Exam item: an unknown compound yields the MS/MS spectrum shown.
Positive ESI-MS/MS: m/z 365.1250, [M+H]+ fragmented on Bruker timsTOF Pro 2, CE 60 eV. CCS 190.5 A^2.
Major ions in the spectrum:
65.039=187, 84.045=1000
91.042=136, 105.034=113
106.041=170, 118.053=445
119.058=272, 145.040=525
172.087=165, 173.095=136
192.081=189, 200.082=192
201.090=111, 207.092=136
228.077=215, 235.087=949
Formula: C19H16N4O4
Smiles: Cc1cc(=O)[nH]c(-c2cccc(NC(=O)c3cccc(C)c3[N+](=O)[O-])c2)n1
